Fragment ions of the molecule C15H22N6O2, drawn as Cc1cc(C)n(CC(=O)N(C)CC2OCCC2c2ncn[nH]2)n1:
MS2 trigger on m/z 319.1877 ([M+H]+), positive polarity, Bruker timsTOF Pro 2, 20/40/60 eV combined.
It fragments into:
Intense, 30-100%: [319.1886 [C15H23N6O2+],109.0763 [C6H9N2+],152.0822 [C7H10N3O+],183.1248 [C8H15N4O+]]
Moderate, 5-30%: [110.0725 [C5H8N3+],122.0716 [C6H8N3+],137.0717 [C7H9N2O+],124.0873 [C6H10N3+],168.1137 [C8H14N3O+],223.1196 [C10H15N4O2+]]
Faint, 0-5%: [108.0559 [C5H6N3+],82.0657 [C5H8N+],82.0406 [C3H4N3+],134.0716 [C7H8N3+],79.0550,165.1140 [C8H13N4+]]
